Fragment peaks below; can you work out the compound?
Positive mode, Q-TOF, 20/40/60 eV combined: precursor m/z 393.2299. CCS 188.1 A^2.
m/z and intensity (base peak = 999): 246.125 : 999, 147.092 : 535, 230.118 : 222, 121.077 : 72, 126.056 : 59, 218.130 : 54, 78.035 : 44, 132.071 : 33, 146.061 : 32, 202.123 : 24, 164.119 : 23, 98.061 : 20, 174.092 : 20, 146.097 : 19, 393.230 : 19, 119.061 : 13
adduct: [M+H]+
formula: C23H28N4O2
smiles: Cc1ccc2c(c1)N(C(=O)CCC(=O)N1CCN(c3ccccn3)CC1)CCC2
